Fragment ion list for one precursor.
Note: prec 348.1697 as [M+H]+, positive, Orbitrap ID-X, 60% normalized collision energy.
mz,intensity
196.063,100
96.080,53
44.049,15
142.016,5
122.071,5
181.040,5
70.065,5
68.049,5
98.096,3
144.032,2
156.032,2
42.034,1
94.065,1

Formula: C16H22ClN7
Smiles: C1(N(C)c2ncc(Cl)cn2)CCN(Cc2nnc3n2CCC3)CC1
